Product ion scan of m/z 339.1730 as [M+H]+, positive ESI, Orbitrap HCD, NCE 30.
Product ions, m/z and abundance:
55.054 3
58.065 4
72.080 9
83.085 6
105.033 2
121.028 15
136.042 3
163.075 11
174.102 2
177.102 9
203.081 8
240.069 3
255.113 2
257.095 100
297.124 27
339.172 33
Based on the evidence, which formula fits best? C17H26N2O3S. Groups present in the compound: amide; sulfonamide; benzene ring. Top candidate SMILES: CCN(CC)S(=O)(=O)c1ccc(C(=O)NC2CCCCC2)cc1.
